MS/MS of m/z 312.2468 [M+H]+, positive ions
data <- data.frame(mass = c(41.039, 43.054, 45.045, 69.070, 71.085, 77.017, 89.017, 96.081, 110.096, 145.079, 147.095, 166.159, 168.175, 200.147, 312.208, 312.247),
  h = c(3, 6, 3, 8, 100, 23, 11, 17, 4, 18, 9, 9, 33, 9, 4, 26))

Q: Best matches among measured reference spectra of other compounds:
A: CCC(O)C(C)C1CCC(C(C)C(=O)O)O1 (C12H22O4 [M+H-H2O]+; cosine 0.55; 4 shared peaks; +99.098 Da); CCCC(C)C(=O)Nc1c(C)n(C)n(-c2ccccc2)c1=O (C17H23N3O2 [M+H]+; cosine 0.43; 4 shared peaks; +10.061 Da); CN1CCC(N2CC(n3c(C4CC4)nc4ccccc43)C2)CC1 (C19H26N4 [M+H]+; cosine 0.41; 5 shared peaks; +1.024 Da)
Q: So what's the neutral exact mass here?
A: 311.2395
Q: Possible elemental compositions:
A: C17H33N3S (0.0 ppm), C9H29N9O3 (+0.6 ppm), C14H31F2N3O2 (+3.5 ppm), C19H34ClN (+5.0 ppm)
Q: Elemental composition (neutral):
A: C17H33N3S
Q: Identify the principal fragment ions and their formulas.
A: 200.147 C11H22NS+; 168.175 C11H22N+; 166.159 C11H20N+; 147.095 C6H15N2S+; 145.079 C6H13N2S+; 96.081 C6H10N+; 89.017 C2H5N2S+; 71.085 C5H11+
Q: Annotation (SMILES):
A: CCC(C)(C)C1CCC2(CC1)N=C(S)N(CCC(C)C)N2
Q: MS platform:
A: Orbitrap ID-X
Q: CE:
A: NCE 30%
